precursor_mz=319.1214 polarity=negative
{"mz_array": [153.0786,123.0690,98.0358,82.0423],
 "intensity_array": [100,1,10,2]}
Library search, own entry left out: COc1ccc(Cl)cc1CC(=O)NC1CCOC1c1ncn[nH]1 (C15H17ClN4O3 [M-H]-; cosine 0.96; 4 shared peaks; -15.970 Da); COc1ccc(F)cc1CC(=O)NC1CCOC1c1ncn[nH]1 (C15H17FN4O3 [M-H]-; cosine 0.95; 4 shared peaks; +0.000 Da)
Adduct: [M-H]-
Molecular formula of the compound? C15H17FN4O3
SMILES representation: COc1ccc(CC(=O)NC2CCOC2c2ncn[nH]2)c(F)c1
Name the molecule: 2-(2-fluoro-4-methoxyphenyl)-N-[(2R,3S)-2-(1H-1,2,4-triazol-5-yl)oxolan-3-yl]acetamide
Instrument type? Bruker timsTOF Pro 2
Which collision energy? 40 eV
Collision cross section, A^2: 178.4
